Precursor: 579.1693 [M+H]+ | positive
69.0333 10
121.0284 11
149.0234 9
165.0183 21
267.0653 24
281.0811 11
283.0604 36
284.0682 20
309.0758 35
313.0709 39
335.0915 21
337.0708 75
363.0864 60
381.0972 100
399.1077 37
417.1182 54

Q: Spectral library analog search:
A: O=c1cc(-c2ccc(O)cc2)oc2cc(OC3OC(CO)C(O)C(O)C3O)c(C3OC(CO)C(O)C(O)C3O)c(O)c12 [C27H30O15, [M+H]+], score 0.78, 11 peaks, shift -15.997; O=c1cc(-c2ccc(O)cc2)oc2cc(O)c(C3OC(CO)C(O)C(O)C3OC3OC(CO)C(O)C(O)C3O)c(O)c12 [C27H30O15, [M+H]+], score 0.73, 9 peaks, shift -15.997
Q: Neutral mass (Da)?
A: 578.1636
Q: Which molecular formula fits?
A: C27H30O14
Q: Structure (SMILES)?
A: CC1OC(Oc2cc(O)c3c(=O)cc(-c4ccc(O)cc4)oc3c2C2OC(CO)C(O)C(O)C2O)C(O)C(O)C1O
Q: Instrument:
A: Orbitrap ID-X, MSn scans merged into one pseudo-MS2
Q: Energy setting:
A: stepped or merged NCE 20/30/40/60
